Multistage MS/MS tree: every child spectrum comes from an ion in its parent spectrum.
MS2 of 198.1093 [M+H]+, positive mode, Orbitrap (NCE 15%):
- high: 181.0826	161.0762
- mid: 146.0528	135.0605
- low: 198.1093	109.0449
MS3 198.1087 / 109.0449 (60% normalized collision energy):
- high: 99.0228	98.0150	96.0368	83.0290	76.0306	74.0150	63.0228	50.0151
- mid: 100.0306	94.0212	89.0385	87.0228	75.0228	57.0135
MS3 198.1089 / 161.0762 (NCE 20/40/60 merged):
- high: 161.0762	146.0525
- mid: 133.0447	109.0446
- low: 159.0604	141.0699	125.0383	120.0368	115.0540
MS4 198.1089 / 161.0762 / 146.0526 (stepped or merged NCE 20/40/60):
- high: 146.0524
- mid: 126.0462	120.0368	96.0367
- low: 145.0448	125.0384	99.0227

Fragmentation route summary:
C11H14F2N+, minus C4H8FN gives C7H6F+
C11H14F2N+, minus FH4N gives C11H10F+, minus CH3 gives C10H7F+
formula: C11H13F2N
smiles: NCC(=CF)CCc1ccc(F)cc1
name: Mofegiline
